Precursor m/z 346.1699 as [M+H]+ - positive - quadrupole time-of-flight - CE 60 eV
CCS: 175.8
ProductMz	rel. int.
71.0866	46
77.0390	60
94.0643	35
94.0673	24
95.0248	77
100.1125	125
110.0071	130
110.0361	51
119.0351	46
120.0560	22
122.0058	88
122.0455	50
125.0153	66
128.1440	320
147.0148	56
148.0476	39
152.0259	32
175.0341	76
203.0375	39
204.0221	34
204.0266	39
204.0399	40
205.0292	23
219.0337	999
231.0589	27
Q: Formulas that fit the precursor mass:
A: C18H29Cl2NO (0.0 ppm), C17H23N5OS (+0.8 ppm), C13H28FNO6S (+1.4 ppm), C12H29FN3O3PS (-7.3 ppm), C14H27N5OS2 (-8.9 ppm); 46 CHNOPSFCl formulas within 10 ppm
Q: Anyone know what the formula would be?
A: C17H23N5OS
Q: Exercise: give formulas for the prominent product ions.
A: 128.1440 C8H18N+, 119.0351 C5H3N4+, 100.1125 C6H14N+
Q: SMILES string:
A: C(CCO)N(CC(C)(C)C)c1ccc2nnc(-c3ccsc3)n2n1
